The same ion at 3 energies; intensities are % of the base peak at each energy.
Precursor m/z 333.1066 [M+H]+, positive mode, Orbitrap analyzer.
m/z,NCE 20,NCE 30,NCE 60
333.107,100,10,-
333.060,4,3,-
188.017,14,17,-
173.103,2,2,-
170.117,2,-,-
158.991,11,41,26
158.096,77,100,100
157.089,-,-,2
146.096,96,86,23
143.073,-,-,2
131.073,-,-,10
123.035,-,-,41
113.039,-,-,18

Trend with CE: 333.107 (C17H18FN2O2S+) dominant early, 158.096 (C11H12N+) dominant late.
Annotate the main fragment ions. 188.017 C7H7FNO2S+; 158.991 C6H4FO2S+; 158.096 C11H12N+; 146.096 C10H12N+; 131.073 C9H9N+. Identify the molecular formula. C17H17FN2O2S. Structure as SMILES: Cc1cc2cc(CNS(=O)(=O)c3ccc(F)cc3)ccc2n1C.
